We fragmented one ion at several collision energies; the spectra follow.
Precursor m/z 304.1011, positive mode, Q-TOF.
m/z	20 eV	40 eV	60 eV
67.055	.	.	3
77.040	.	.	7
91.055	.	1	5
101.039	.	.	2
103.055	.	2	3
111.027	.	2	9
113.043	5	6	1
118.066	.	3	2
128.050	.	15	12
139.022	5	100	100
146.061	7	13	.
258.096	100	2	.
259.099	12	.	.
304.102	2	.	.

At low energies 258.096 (C15H16NOS+) dominates the spectrum; 139.022 (C7H7OS+) does so at high energies.
Ion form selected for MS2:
[M+H]+
Peak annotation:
258.096 C15H16NOS+, 146.061 C9H8NO+, 139.022 C7H7OS+, 128.050 C9H6N+
Assigned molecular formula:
C16H17NO3S
Annotation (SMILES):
Cc1cc(C(=O)Nc2cccc(C(C)C(=O)O)c2)sc1C
Identity:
2-[3-(4,5-dimethylthiophene-2-amido)phenyl]propanoic acid
